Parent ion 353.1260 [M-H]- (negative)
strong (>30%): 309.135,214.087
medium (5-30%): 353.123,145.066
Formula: C18H18N4O4
Neutral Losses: CO2 (carbon dioxide) to 309.135
Groups: carboxylic acid, amide, benzene ring, furan
Smiles: Cc1cc2occ(C(=O)N3Cc4nnc(C)n4CC3C(=O)O)c2cc1C
Instrument: Bruker timsTOF Pro 2
Collision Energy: 20 eV
Ccs: 200.7
